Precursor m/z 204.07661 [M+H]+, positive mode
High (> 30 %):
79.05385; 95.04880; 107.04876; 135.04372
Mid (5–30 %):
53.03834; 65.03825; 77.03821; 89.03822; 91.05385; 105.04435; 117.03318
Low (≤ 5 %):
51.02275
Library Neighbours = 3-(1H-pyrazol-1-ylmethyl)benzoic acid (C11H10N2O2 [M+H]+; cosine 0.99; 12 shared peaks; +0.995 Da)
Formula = C10H9N3O2
Diagnostic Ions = 91.05385 = benzyl/tropylium; 77.03821 = phenyl
Smiles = O=C(O)c1cccc(Cn2cncn2)c1
Instrument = Orbitrap ID-X
Collision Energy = NCE 60
